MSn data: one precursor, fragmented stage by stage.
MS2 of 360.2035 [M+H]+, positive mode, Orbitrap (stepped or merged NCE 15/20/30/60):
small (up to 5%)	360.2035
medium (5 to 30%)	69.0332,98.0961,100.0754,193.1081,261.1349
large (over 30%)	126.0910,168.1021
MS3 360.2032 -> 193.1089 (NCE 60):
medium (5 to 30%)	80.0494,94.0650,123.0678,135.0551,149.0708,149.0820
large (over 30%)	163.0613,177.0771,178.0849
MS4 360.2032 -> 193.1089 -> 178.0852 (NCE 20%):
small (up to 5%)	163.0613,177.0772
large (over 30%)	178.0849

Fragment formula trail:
C18H26N5O3+ -(C9H13NO2)-> C9H13N4O+ -(CH3)-> C8H10N4O+
Question: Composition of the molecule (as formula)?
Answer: C18H25N5O3
Question: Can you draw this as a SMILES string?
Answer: Cc1cc2c(c(NC(=O)CC(C)N3CCCCC3=O)nn2C)c(=O)n1C
